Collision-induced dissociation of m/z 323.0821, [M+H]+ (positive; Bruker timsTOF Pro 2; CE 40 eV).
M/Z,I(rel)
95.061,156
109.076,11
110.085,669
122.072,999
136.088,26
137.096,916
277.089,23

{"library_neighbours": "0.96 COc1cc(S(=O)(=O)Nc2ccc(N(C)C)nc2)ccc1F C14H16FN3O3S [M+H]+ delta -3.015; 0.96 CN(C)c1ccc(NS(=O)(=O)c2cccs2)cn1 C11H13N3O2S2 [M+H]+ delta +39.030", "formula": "C13H14N4O4S", "smiles": "CN(C)c1ccc(NS(=O)(=O)c2ccc([N+](=O)[O-])cc2)cn1"}
